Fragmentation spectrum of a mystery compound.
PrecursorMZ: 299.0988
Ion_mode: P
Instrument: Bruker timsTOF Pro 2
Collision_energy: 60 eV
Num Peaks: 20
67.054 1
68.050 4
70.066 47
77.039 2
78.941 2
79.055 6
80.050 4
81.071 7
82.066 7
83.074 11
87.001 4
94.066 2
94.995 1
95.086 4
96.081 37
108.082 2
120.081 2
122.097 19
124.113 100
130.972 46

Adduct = [M+H]+
Formula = C14H19ClN2OS
Smiles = O=C(Cc1ccc(Cl)s1)NC1CCN2CCCC2C1
